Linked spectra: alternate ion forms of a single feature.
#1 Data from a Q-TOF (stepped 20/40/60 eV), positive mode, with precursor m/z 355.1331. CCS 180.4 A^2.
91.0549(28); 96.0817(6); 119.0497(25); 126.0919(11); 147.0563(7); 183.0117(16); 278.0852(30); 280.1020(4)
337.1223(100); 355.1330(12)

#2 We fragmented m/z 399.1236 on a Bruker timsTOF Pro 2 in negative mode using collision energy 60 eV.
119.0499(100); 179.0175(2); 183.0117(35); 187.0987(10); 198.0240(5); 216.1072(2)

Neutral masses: 354.1258 from 355.1331 as [M+H]+, 354.1254 from 399.1236 as [M+HCOO]-.
1. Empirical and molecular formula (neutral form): C16H22N2O5S
2. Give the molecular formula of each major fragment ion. from the [M+HCOO]- precursor, 198.0240 C8H8NO3S-; 183.0117 C8H7O3S-; 119.0499 C8H7O-
3. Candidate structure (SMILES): CNC(=O)CC1(O)CCCN(S(=O)(=O)c2ccc3c(c2)COC3)C1
